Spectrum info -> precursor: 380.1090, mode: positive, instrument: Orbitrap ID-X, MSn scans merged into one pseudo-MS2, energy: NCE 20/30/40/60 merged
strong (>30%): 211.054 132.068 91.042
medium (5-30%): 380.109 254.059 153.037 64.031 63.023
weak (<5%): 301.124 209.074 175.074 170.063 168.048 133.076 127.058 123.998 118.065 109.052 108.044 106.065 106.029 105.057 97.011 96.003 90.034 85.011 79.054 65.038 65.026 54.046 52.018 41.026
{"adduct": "[M+H]+", "formula": "C17H21N3O3S2", "smiles": "CCCc1cc(C(=O)NN=C(C)c2ccc(NS(C)(=O)=O)cc2)cs1"}
